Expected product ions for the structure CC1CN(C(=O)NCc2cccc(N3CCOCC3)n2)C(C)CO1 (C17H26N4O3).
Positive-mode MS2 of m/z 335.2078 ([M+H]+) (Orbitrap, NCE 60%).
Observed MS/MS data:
41.038	5 <C3H5+>;
56.013	29 <C2H2NO+>;
59.049	13 <C3H7O+>;
69.070	5 <C5H9+>;
84.044	28 <C4H6NO+>;
106.065	23 <C7H8N+>;
120.068	9 <C7H8N2+>;
121.076	5 <C7H9N2+>;
132.068	6 <C8H8N2+>;
133.076	25 <C8H9N2+>;
134.060	5 <C8H8NO+>;
134.084	12 <C8H10N2+>;
135.117	20;
147.091	8 <C9H11N2+>;
149.071	4 <C8H9N2O+>;
149.107	4 <C9H13N2+>;
159.091	4 <C10H11N2+>;
177.102	100 <C10H13N2O+>;
195.113	10;
220.108	10 <C11H14N3O2+>
